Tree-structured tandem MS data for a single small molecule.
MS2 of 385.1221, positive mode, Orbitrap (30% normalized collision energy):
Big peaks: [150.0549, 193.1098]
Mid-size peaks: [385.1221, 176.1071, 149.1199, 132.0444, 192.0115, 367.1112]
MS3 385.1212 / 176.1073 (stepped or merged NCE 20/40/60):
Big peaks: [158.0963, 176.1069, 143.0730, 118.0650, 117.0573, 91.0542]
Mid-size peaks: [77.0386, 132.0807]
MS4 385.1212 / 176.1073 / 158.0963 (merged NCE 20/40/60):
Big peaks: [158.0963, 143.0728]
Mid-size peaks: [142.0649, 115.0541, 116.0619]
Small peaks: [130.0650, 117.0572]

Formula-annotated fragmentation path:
C20H21N2O4S+, minus C9H7NO3S gives C11H14NO+, minus H2O gives C11H12N+
1. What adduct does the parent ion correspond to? [M+H]+
2. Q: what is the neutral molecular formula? C20H20N2O4S
3. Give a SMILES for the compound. CCCCN(c1ccccc1C(=O)O)S(=O)(=O)c1cccc2cccnc12
